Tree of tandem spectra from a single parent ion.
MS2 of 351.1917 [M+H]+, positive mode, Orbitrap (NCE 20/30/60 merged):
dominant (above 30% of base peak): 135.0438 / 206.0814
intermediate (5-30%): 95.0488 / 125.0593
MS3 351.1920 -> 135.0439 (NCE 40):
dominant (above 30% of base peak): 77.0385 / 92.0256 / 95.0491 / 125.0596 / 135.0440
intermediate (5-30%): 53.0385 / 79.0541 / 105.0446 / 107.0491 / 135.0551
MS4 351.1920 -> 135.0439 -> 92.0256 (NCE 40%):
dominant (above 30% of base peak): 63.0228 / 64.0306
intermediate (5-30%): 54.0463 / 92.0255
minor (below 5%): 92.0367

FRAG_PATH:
C18H27N2O5+ -(C10H20N2O3)-> C8H7O2+ -(C2H3O)-> C6H4O+
{"formula": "C18H26N2O5", "smiles": "COC(=O)C(CC(C)C)NC(=O)CCNC(=O)c1ccc(OC)cc1"}
